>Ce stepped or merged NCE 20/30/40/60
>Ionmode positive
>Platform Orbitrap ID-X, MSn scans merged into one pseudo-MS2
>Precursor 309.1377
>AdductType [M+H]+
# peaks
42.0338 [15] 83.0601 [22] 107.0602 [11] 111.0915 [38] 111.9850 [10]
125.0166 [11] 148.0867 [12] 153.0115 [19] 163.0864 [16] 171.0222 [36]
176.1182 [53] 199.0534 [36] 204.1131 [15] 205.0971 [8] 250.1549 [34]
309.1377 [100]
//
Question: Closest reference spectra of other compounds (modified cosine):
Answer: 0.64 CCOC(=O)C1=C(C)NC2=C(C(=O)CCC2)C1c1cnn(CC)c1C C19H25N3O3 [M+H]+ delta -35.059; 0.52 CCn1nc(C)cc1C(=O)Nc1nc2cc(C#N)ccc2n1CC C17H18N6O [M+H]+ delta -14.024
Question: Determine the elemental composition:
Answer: C14H20N4O2S
Question: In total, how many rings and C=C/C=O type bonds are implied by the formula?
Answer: 7
Question: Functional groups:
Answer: ester; pyrazole
Question: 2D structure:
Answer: CCOC(=O)C1=C(C)NC(=S)NC1c1cn(CC)nc1C
